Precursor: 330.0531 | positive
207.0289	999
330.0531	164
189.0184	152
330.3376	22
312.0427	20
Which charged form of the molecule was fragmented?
[M+H]+
What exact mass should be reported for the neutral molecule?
329.0455
Neutral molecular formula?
C17H12ClNO4
Fragment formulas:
189.0184 C10H5O4+
For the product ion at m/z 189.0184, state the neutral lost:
C7H8ClN
Give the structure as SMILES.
Cc1ccc(Cl)cc1NC(=O)c1cc2ccc(O)cc2oc1=O
Instrument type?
Orbitrap ID-X
Which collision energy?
NCE 15%
